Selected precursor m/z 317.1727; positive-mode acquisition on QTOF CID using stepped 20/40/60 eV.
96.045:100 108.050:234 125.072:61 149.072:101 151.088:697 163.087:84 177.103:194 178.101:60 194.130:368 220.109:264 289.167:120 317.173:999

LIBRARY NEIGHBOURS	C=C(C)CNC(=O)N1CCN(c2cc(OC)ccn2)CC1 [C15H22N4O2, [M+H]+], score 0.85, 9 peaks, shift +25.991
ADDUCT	[M+H]+
FORMULA	C15H20N6O2
FRAGMENTS	220.109 C11H14N3O2+; 194.130 C10H16N3O+; 177.103 C10H13N2O+; 163.087 C9H11N2O+; 151.088 C8H11N2O+; 149.072 C8H9N2O+; 125.072 C6H9N2O+; 96.045 C5H6NO+
RDBE	9
SMILES	n1(CC)nncc1C(=O)N1CCN(c2cc(OC)ccn2)CC1
NAME	1-(1-ethyl-1H-1,2,3-triazole-5-carbonyl)-4-(4-methoxypyridin-2-yl)piperazine
